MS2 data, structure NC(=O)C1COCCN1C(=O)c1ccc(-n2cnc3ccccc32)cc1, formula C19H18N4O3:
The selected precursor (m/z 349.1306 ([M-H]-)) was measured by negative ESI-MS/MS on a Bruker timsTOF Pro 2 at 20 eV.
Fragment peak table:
over 30% at m/z 237.068.
5 to 30% at m/z 193.075,193.079,236.083,276.116,301.109,349.130.
up to 5% at m/z 155.048,235.085,319.119.
